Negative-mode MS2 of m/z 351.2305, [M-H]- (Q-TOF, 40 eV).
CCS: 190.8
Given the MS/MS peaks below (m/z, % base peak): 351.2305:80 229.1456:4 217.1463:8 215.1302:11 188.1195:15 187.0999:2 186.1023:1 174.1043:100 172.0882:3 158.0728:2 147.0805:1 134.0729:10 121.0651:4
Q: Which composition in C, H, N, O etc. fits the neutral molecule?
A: C20H28N6
Q: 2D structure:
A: C1(C2CC2)CN(Cc2ccnn2CC2CC2)CC1c1nc(C2CC2)n[nH]1
